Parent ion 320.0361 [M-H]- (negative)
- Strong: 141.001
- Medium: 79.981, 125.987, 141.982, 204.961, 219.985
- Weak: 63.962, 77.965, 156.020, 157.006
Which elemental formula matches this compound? C12H16ClNO5S. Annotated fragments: 219.985 C7H7ClNO3S-, 141.001 C6H5O2S-, 79.981 H2NO2S-, 77.965 NO2S-. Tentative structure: CC(C)C(NS(=O)(=O)c1ccc(Cl)c(OC)c1)C(=O)O. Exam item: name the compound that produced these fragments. (2R)-2-(4-chloro-3-methoxybenzenesulfonamido)-3-methylbutanoic acid. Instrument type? Bruker timsTOF Pro 2. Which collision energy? 60 eV. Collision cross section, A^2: 165.9.
